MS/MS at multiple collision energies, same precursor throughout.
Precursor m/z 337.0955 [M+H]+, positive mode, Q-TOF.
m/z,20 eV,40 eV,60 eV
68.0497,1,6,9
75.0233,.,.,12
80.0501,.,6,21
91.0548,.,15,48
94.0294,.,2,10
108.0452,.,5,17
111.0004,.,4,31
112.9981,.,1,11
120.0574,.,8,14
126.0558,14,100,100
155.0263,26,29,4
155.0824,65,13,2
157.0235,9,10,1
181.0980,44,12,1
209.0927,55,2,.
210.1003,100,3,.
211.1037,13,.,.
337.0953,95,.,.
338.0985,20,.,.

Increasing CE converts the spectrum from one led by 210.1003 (C10H14N2O3+) to one led by 126.0558 (C6H8NO2+).
FRAGMENTS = 210.1003 C10H14N2O3+; 209.0927 C10H13N2O3+; 181.0980 C9H13N2O2+; 155.0824 C7H11N2O2+; 155.0263 C8H8ClO+; 126.0558 C6H8NO2+; 111.0004 C6H4Cl+; 108.0452 C6H6NO+
FORMULA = C16H17ClN2O4
SMILES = CC(Oc1ccccc1Cl)C(=O)N1CC(c2cc(CO)on2)C1
